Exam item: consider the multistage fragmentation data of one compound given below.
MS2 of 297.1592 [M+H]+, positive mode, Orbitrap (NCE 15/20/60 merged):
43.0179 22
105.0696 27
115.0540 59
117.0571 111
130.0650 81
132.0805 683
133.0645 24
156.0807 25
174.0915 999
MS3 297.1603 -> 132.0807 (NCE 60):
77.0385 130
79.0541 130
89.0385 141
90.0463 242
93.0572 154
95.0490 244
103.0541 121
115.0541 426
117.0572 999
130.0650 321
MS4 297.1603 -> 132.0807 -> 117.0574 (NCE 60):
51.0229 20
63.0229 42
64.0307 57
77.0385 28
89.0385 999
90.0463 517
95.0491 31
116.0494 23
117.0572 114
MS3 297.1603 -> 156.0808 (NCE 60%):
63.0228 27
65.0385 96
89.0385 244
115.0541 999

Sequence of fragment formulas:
C18H21N2O2+ -(C9H11NO2)-> C9H10N+ -(CH3)-> C8H7N+
C18H21N2O2+ -(C7H11NO2)-> C11H10N+
Formula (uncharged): C18H20N2O2. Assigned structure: CC(=O)N1CCC(NCc2cccc(O)c2)c2ccccc21.
